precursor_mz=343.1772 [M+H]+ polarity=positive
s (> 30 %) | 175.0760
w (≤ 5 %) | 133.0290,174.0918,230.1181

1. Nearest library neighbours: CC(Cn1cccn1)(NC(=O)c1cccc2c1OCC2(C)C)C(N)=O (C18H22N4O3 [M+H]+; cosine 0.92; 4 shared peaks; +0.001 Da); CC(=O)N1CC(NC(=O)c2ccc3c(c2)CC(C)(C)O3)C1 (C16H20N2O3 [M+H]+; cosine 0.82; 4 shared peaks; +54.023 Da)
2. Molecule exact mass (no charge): 342.1692
3. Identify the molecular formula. C18H22N4O3
4. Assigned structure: CC1(C)Cc2cc(C(=O)NC(C)(Cn3cccn3)C(N)=O)ccc2O1
5. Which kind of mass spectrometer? Bruker timsTOF Pro 2
6. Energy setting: 40 eV
7. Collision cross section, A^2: 188.0
